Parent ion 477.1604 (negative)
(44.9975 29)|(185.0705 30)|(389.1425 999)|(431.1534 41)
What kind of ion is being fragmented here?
[M+HCOO]-
Proposed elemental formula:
C24H24N4O2S
What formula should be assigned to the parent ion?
C25H25N4O4S-
Q: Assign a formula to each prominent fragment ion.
431.1534 C24H23N4O2S-; 389.1425 C22H21N4OS-
Neutral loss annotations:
CH2O2 (formic acid from the adduct) to 431.1534
Which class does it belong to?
Indoles
In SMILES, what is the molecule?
Cc1nc(N(Cc2ccccc2)C(C)=O)sc1C(=O)NCCc1c[nH]c2ccccc12
MS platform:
Orbitrap ID-X
Energy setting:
NCE 15%
